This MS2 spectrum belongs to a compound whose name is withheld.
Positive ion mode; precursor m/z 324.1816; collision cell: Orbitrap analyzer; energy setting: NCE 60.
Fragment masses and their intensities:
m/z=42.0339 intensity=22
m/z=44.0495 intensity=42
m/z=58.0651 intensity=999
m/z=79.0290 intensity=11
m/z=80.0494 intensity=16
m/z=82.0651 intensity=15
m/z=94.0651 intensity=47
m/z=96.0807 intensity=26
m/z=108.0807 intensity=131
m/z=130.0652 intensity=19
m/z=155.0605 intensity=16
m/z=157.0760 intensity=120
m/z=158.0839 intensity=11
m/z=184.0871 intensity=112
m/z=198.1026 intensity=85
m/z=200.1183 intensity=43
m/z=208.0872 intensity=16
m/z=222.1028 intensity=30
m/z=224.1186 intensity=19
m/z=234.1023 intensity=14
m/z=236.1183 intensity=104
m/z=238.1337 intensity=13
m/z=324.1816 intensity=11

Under [M+H]+, neutral M equals 324.1816 - 1.0073 = 323.1743 Da.
Entry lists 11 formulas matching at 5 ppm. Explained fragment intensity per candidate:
C18H21N5O -0.9 ppm, 100%
C10H25N7O3S +1.1 ppm, 91%
C13H21F4N5 +3.1 ppm, 79%
Fragment-based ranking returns C18H21N5O; error = -0.9 ppm, RDBE = 11.
Fragment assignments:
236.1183 C15H14N3+, loss of C3H8N2O
184.0871 C11H10N3+, loss of C7H12N2O
157.0760 C10H9N2+, loss of C8H13N3O
108.0807 C7H10N+, loss of C11H12N4O
58.0651 C3H8N+, loss of C15H14N4O
Structural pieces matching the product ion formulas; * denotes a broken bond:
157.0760 *c1ccc(-c2ccccc2)nn1
ID: NC(=O)CN1CC2CN(c3ccc(-c4ccccc4)nn3)CC2C1  FORMULA: C18H21N5O
